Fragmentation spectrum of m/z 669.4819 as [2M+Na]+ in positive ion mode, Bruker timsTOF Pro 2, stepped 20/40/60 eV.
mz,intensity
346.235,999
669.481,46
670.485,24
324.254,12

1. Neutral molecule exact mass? 323.2460
2. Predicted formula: C19H33NO3
3. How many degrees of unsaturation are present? 4
